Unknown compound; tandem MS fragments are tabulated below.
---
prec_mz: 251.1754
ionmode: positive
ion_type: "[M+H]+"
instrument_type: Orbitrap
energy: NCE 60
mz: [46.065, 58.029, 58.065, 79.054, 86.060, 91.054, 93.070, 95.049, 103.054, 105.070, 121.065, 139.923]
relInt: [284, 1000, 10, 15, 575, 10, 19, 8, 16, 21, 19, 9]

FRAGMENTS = 86.060 C4H8NO+, 58.029 C2H4NO+, 46.065 C2H8N+
FORMULA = C14H22N2O2
NAME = rivastigmine
SMILES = N(C)(C)C(C)c1cccc(OC(=O)N(C)CC)c1
